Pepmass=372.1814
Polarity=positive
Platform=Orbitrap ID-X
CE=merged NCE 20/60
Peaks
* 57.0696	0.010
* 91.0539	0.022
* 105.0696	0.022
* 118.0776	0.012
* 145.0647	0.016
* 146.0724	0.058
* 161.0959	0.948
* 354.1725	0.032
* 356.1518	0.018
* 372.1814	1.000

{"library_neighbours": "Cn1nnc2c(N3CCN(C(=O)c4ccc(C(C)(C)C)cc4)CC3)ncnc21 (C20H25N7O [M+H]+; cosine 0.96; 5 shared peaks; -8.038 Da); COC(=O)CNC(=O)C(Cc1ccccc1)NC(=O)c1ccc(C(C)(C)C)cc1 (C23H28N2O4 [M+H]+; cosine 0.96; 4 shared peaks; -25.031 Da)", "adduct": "[M+H]+", "formula": "C22H21N5O", "fragments": "354.1725 C22H20N5+; 161.0959 C11H13O+; 146.0724 C10H10O+", "smiles": "CC(C)(C)c1ccc(C(=O)Nc2cccc(-c3ccc4nncn4n3)c2)cc1"}
